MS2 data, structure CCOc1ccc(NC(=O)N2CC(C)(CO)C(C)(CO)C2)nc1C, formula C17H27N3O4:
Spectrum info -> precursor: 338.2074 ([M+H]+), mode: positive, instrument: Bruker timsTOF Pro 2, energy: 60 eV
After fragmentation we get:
179.082 <0.17>, 151.051 <1.00>, 136.076 <0.02>, 125.071 <0.02>, 124.112 <0.04>,
108.045 <0.92>, 96.081 <0.05>, 95.086 <0.06>, 94.065 <0.03>, 91.055 <0.03>,
90.034 <0.03>, 82.065 <0.03>, 80.050 <0.15>
Collision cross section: 188.1
